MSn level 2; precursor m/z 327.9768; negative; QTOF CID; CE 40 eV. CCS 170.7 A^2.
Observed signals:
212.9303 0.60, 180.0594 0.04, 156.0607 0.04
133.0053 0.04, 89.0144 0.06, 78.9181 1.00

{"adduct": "[M-H]-", "neutral_mass": "328.9834", "precursor_ion": "C11H11BrN3O2S-", "fragments": "156.0607 C6H10N3S-, 78.9181 Br-", "diagnostic_ions": "78.9181 = bromide", "formula": "C11H12BrN3O2S", "rdbe": "7", "groups": "amide; furan; aryl bromide", "smiles": "Brc1ccc(C(=O)Nc2nnc(CC(C)C)s2)o1", "name": "5-bromo-N-[5-(2-methylpropyl)-1,3,4-thiadiazol-2-yl]furan-2-carboxamide"}
